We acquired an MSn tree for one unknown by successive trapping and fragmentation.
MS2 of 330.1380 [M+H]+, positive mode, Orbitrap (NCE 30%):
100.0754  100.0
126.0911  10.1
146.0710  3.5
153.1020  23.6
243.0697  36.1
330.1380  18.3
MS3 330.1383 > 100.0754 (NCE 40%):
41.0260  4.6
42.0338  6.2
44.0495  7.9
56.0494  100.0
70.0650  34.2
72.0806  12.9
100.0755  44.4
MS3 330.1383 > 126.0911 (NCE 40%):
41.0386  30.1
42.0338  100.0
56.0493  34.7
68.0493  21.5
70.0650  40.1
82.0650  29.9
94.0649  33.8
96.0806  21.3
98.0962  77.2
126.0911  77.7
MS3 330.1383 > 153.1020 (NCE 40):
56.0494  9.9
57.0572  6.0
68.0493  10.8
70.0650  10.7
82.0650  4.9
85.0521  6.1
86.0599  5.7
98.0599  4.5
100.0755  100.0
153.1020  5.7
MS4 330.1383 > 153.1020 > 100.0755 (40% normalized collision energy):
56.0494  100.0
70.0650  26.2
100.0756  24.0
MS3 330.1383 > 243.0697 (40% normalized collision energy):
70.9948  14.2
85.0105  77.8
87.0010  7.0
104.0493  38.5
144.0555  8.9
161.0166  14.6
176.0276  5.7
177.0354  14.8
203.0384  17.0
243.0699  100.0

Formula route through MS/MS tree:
C16H20N5OS+ -(C11H10N4S)-> C5H10NO+
C16H20N5OS+ -(C9H8N4S)-> C7H12NO+
C16H20N5OS+ -(C4H9NO)-> C12H11N4S+
Predicted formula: C16H19N5OS. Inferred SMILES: C1CN(CCCc2nn3c(-c4ccccc4)nnc3s2)CCO1.
